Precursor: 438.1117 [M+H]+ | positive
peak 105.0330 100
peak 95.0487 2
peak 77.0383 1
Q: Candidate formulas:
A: C22H19N3O5S (-0.3 ppm), C14H18ClF6N5O2 (-2.1 ppm), C19H20FN3O6S (-2.9 ppm); 125 CHNOPSFCl formulas within 5 ppm
Q: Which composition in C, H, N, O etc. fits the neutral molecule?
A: C22H19N3O5S
Q: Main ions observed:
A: 105.0330 C7H5O+
Q: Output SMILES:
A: COc1cc(NC2=NS(=O)(=O)c3ccccc32)c(OC)cc1NC(=O)c1ccccc1
Q: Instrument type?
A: Orbitrap ID-X
Q: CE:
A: 30% (normalized)
